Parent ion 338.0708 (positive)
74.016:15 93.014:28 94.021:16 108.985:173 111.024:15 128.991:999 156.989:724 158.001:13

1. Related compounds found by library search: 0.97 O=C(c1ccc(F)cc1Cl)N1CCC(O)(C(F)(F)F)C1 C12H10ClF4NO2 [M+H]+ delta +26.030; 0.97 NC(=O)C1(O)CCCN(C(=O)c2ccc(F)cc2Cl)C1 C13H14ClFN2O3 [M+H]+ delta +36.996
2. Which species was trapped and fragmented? [M+H]+
3. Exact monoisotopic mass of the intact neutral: 337.0629
4. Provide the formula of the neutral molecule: C15H13ClFN3O3
5. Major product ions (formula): 128.991 C6H3ClF+
6. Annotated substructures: amide, benzene ring, pyrrolidine, pyrimidine, aryl fluoride, aryl chloride
7. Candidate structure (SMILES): O=C(c1cc(F)ccc1Cl)N1CCC(c2cc(=O)[nH]c(=O)[nH]2)C1
8. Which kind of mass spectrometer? Bruker timsTOF Pro 2
9. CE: 60 eV
10. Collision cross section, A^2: 170.0
